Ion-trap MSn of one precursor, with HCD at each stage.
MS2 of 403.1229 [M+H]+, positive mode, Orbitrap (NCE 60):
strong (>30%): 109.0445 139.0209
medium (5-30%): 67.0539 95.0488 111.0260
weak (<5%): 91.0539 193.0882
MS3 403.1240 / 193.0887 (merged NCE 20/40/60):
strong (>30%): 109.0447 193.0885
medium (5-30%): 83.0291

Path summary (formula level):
C19H20FN4O3S+, minus C10H10O3S gives C9H10FN4+
1. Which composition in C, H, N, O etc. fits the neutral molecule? C19H19FN4O3S
2. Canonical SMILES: Cc1ccc(S(=O)(=O)CCC(=O)Nc2ncn(Cc3cccc(F)c3)n2)cc1
